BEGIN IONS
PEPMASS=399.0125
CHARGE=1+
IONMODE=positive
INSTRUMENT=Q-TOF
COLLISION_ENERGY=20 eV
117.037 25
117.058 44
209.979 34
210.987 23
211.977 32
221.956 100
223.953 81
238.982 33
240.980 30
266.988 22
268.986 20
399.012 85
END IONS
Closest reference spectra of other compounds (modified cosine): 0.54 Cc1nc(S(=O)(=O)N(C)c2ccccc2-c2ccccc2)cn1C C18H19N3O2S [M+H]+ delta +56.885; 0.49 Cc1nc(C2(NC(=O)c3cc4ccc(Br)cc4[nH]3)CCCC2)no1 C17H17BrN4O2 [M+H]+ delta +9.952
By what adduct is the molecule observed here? [M+H]+
Best-fit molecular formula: C14H15BrN4O3S
Interpreted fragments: 266.988 C9H8BrN4O+, 117.037 C5H9OS+
Any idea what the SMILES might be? CC1(NC(=O)c2cn(-c3cccc(Br)c3)nn2)CCS(=O)(=O)C1
